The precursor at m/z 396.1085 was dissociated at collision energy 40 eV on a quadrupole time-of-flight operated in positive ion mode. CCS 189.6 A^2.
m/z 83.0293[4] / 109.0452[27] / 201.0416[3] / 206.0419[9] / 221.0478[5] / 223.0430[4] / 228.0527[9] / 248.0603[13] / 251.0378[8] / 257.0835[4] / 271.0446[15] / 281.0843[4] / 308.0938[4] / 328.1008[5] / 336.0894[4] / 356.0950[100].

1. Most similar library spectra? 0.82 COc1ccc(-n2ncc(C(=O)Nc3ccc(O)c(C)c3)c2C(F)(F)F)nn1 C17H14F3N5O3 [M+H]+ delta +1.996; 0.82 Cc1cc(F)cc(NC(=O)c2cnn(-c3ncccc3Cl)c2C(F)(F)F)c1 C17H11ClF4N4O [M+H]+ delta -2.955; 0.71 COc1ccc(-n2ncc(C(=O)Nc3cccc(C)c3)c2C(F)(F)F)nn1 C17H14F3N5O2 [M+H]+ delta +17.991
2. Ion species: [M+H]+
3. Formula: C17H13F4N5O2
4. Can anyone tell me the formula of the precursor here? C17H14F4N5O2+
5. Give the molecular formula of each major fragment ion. 356.0950 C17H12F2N5O2+; 336.0894 C17H11FN5O2+; 328.1008 C16H12F2N5O+; 308.0938 C16H11FN5O+; 271.0446 C10H6F3N4O2+; 251.0378 C10H5F2N4O2+; 223.0430 C9H5F2N4O+; 109.0452 C7H6F+
6. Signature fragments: 109.0452 = fluorobenzyl
7. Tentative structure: COc1ccc(-n2ncc(C(=O)Nc3cc(C)cc(F)c3)c2C(F)(F)F)nn1
